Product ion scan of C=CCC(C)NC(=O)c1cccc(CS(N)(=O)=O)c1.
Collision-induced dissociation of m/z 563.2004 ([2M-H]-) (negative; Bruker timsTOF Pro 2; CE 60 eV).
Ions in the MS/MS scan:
78.9726 100 = HNO2S-, 281.0964 73 = C13H17N2O3S-, 80.9661 9, 152.0187 8 = C7H6NOS-, 175.0937 7
